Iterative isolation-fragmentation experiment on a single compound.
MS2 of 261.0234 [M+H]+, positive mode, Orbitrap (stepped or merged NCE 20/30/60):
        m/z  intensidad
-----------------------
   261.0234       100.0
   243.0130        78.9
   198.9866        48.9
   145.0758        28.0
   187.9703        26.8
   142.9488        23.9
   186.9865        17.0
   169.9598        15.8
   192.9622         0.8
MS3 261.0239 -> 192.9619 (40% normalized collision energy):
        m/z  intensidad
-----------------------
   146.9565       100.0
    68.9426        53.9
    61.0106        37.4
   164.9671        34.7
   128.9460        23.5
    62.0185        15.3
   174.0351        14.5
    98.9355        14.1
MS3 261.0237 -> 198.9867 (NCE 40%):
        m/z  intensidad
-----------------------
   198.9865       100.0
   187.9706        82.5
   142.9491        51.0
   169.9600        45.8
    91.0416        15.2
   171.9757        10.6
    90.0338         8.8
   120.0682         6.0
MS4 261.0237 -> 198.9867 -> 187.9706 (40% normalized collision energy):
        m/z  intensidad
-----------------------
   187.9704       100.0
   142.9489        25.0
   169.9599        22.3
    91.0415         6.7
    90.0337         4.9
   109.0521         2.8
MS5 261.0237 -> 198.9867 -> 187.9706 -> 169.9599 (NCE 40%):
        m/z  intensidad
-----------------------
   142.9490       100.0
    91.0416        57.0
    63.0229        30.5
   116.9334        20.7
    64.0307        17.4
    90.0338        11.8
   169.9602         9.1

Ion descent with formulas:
C9H14BrN2O2+ -(C2H6O2)-> C7H8BrN2+
1. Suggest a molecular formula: C9H13BrN2O2
2. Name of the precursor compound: 2-[(5-bromo-6-methylpyridin-2-yl)amino]propane-1,3-diol
3. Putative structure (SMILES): Cc1nc(NC(CO)CO)ccc1Br
